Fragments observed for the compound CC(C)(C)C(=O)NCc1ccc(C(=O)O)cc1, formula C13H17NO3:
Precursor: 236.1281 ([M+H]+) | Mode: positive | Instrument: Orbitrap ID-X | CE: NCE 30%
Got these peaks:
57.070 : 0.11 = C4H9+
107.049 : 0.06 = C7H7O+
135.044 : 1.00 = C8H7O2+
218.117 : 0.02 = C13H16NO2+
236.128 : 0.13 = C13H18NO3+
